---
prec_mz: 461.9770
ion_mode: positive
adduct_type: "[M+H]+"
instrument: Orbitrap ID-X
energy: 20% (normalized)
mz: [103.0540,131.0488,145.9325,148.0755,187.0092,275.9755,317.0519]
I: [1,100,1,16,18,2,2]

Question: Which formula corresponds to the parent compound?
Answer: C18H15Cl4N3OS
Question: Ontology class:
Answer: Phenylpropanoids and polyketides > Cinnamic acids and derivatives > Cinnamic acid amides
Question: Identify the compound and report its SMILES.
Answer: O=C(C=Cc1ccccc1)NC(NC(=S)Nc1ccc(Cl)cc1)C(Cl)(Cl)Cl
